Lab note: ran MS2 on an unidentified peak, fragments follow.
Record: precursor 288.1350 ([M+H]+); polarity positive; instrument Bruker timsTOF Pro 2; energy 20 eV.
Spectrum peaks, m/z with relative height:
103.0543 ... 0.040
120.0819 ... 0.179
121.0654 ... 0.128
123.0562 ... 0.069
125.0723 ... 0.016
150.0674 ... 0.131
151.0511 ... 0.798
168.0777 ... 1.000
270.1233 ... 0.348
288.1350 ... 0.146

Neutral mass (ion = [M+H]+): 288.1350 - 1.0073 = 287.1277 Da.
The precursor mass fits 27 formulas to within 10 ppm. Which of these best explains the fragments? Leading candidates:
C8H17N9OS +0.2 ppm, 100%
C12H18FN3O4 -1.4 ppm, 100%
C15H17N3O3 +2.5 ppm, 100%
C10H18ClN7O +5.5 ppm, 100%
Tie-break: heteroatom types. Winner C15H17N3O3 (+2.5 ppm, RDBE 9); runner-up C8H17N9OS needs more element kinds.
Product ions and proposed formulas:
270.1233 C15H16N3O2+, loss of water (H2O)
168.0777 C7H10N3O2+, loss of C8H8O
151.0511 C7H7N2O2+, loss of C8H11NO
150.0674 C7H8N3O+, loss of C8H10O2
120.0819 C8H10N+, loss of C7H8N2O3
Proposed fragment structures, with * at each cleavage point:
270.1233 *CC(NC(=O)c1nc(C)c(C)[nH]c1=O)c1ccccc1
168.0777 *NC(=O)c1nc(C)c(C)[nH]c1=O
151.0511 *C(=O)c1nc(C)c(C)[nH]c1=O
120.0819 *CC(N*)c1ccccc1
Final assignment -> N-(2-hydroxy-1-phenylethyl)-5,6-dimethyl-3-oxo-3,4-dihydropyrazine-2-carboxamide, C15H17N3O3, Cc1nc(C(=O)NC(CO)c2ccccc2)c(=O)[nH]c1C
